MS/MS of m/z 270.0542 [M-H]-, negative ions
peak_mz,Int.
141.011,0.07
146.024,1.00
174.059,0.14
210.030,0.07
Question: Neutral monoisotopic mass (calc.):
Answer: 271.0611
Question: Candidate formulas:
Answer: C12H14ClNO4 (+1.3 ppm), C8H12F3N3O2S (+4.6 ppm), C18H9NO2 (-6.8 ppm); 30 CHNOPSFCl formulas within 10 ppm
Question: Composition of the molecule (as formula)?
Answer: C12H14ClNO4
Question: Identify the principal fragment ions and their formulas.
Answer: 146.024 C8H4NO2-, 141.011 C7H6ClO-
Question: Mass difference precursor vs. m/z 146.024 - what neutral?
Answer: C4H9ClO2
Question: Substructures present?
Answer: carboxylic acid, amide, methoxy, benzene ring, aryl chloride
Question: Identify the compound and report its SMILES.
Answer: CCN(CC(=O)O)C(=O)c1ccc(Cl)c(OC)c1
Question: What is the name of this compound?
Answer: 2-[1-(4-chloro-3-methoxyphenyl)-N-ethylformamido]acetic acid
Question: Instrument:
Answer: Bruker timsTOF Pro 2
Question: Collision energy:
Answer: 60 eV
Question: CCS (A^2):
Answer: 159.3
